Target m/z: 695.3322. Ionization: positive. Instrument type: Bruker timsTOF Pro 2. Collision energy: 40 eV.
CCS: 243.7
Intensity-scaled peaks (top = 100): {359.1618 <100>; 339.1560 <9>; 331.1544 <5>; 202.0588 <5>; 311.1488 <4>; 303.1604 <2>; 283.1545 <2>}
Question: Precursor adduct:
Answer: [2M+Na]+
Question: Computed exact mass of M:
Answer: 336.1710
Question: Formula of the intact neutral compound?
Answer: C15H21FN6O2
Question: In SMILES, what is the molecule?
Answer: Cc1nnc(Cn2nnc(C(=O)NCC3CCC(F)CC3)c2C)o1
